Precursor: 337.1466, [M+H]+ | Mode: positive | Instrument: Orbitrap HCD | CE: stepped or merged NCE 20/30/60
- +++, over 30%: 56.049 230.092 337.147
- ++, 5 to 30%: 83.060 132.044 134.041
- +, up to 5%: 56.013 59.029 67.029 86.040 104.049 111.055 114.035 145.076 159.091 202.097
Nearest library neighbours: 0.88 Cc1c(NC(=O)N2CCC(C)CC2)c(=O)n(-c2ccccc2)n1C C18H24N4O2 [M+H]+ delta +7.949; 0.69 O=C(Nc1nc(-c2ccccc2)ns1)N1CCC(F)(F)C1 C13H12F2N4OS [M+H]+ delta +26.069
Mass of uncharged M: 336.1398
Candidate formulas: C13H22ClF5N2 (+0.5 ppm), C16H18F2N4O2 (-1.4 ppm), C9H18F2N10S (-3.4 ppm), C18H22ClFN2O (-3.4 ppm), C19H20N4S (-4.6 ppm); 30 CHNOPSFCl formulas within 5 ppm
Give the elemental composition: C16H18F2N4O2
For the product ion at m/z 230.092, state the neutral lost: C4H7F2N
Ring/double-bond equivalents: 9
Q: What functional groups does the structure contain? urea, benzene ring, pyrrolidine, pyrazole
Compound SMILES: Cc1c(NC(=O)N2CCC(F)(F)C2)c(=O)n(-c2ccccc2)n1C
